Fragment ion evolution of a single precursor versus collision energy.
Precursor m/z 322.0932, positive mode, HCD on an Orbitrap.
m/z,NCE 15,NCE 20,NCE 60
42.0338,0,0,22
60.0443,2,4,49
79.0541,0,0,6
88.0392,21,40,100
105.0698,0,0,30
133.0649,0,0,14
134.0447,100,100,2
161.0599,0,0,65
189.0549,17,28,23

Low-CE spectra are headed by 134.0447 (C4H8NO4+); high-CE spectra are headed by 88.0392 (C3H6NO2+).
Adduct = [M+H]+
Fragments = 189.0549 C11H9O3+, 161.0599 C10H9O2+, 134.0447 C4H8NO4+, 133.0649 C9H9O+, 88.0392 C3H6NO2+, 60.0443 C2H6NO+, 42.0338 C2H4N+
Formula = C15H15NO7
Class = Coumarins and derivatives / Hydroxycoumarins
Smiles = Cc1cc(=O)oc2c(CN(CC(=O)O)CC(=O)O)c(O)ccc12
Name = Calcein Blue
